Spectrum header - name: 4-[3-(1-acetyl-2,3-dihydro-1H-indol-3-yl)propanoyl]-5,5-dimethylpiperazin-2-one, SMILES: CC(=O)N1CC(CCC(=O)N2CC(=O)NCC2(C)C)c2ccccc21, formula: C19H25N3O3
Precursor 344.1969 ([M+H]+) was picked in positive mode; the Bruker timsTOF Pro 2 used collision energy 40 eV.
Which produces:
High [above 30% of base peak] at m/z 130.0662 [C9H8N+].
Mid [5-30%] at m/z 129.1032 [C6H13N2O+], 174.0921 [C11H12NO+].
Low [below 5%] at m/z 84.0809 [C5H10N+], 101.1080 [C5H13N2+], 172.0763 [C11H10NO+].
Collision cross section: 170.9
